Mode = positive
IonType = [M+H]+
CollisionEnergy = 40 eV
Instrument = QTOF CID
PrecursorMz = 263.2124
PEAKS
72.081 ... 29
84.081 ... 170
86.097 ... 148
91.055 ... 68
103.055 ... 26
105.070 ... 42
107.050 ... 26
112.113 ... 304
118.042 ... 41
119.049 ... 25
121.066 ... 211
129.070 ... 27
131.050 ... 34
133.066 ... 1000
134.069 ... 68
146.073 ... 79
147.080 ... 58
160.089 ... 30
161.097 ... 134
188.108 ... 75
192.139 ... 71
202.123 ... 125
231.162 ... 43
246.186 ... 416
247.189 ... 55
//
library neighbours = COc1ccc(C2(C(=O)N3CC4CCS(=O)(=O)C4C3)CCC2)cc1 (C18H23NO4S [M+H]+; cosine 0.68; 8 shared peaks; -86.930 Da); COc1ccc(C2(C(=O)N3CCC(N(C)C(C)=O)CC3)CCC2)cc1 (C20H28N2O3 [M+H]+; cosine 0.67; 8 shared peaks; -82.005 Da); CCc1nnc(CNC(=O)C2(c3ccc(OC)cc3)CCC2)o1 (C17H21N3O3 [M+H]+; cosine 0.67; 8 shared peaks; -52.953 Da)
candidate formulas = C13H27FN2O2 (-2.0 ppm), C16H26N2O (+2.3 ppm), C14H31O2P (-4.0 ppm), C15H31ClO (-4.7 ppm); 5 CHNOPSFCl formulas within 10 ppm
formula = C16H26N2O
neutral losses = H3N (ammonia) to 246.186
smiles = COc1ccc(C2CCN(CC(C)(C)N)CC2)cc1
